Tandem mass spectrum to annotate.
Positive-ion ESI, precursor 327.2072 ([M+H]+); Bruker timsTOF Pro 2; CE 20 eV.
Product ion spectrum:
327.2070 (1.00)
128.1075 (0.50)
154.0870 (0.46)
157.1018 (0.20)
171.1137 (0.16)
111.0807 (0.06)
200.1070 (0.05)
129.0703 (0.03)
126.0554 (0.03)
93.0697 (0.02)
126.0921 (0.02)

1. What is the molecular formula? C20H26N2O2
2. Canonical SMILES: O=C(NCC1CC12CCc1ccccc12)N1CCC2(CCOC2)C1
3. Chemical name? N-({2',3'-dihydrospiro[cyclopropane-1,1'-inden]-3-yl}methyl)-2-oxa-7-azaspiro[4.4]nonane-7-carboxamide
